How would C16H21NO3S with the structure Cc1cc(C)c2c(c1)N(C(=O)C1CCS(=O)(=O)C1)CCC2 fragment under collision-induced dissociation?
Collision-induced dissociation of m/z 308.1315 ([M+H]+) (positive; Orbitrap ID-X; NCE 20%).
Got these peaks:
129.0007:6 147.0112:8 161.1202:10 162.1280:100 165.0219:11 308.1321:62
